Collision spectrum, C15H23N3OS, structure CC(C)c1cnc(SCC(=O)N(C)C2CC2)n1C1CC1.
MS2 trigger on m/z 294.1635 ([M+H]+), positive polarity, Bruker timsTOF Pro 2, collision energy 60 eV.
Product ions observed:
[65.039, 10]
[80.050, 23] C5H6N+
[82.065, 10] C5H8N+
[83.991, 34] C3H2NS+
[92.050, 100] C6H6N+
[94.065, 10] C6H8N+
[95.061, 9]
[107.061, 9] C6H7N2+
[109.076, 10] C6H9N2+
[112.022, 17] C5H6NS+
[119.061, 9] C7H7N2+
[125.017, 11]
[126.038, 20] C6H8NS+
[133.077, 18] C8H9N2+
[139.033, 40] C6H7N2S+
[147.092, 10] C9H11N2+
[153.049, 19] C7H9N2S+
[161.107, 24]
[167.029, 12]
[167.064, 9] C8H11N2S+
CCS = 170.8
